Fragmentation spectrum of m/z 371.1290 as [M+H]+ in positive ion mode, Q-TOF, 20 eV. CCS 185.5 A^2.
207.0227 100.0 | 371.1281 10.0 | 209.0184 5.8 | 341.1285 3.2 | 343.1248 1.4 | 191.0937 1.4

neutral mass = 370.1212
formula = C17H18N6O2S
precursor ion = C17H19N6O2S+
smiles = Cc1c(C(=O)N2CCN(c3cnccn3)CC2)sc2ncn(C)c(=O)c12
name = 3,5-dimethyl-6-[4-(pyrazin-2-yl)piperazine-1-carbonyl]-3H,4H-thieno[2,3-d]pyrimidin-4-one
